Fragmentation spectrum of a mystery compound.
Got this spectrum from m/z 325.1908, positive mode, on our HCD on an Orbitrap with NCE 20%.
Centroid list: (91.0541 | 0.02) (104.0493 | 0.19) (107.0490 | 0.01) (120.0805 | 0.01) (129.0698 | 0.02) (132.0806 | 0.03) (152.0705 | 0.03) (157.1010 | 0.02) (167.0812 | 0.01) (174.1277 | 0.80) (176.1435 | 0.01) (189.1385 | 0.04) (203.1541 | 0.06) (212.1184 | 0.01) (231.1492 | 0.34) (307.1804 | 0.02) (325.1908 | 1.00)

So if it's [M+H]+, the molecule itself is 325.1908 - 1.0073 = 324.1835 Da.
We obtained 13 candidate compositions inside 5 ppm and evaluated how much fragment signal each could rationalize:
C20H24N2O2 -0.8 ppm, 99%
C13H21FN8O +4.0 ppm, 96%
C17H25FN2O3 -4.3 ppm, 98%
Given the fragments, C20H24N2O2 is the most plausible formula (-0.8 ppm; RDBE 10).
Formulas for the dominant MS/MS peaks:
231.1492 C14H19N2O+, loss of C6H6O
203.1541 C13H19N2+, loss of C7H6O2
189.1385 C12H17N2+, loss of C8H8O2
174.1277 C12H16N+, loss of C8H9NO2
104.0493 C7H6N+, loss of C13H19NO2
Matched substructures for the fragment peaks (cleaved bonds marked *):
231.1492 *CC(=O)NN=C(CCCCC)c1ccccc1
189.1385 *NN=C(CCCCC)c1ccccc1
174.1277 *N=C(CCCCC)c1ccccc1
104.0493 *N=C(*)c1ccccc1
Matched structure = 2-PHENOXY-N'-[(1Z)-1-PHENYLHEXYLIDENE]ACETOHYDRAZIDE, C20H24N2O2, CCCCCC(=NNC(=O)COc1ccccc1)c1ccccc1
